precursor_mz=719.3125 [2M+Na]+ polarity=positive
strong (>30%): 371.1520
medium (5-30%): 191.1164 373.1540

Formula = C17H24N4O2S
Precursor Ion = C34H48N8NaO4S2+
Fragments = 191.1164 C9H16N2NaO+
Groups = amide, urea, thiazole
Smiles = O=C(NCc1nc(C2CC2)cs1)N1CCCN(C(=O)C2CC2)CC1
Instrument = Bruker timsTOF Pro 2
Collision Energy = 60 eV
Ccs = 257.1
